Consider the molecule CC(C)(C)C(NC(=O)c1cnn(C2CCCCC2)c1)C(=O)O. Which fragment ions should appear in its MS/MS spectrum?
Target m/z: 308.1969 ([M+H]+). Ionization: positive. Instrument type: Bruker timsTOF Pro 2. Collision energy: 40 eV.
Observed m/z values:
[(95.024, 100.0)|(86.097, 33.1)|(177.103, 18.0)|(180.114, 10.0)|(226.119, 8.5)|(83.086, 6.8)|(163.087, 2.5)]
Ion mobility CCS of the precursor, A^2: 185.9
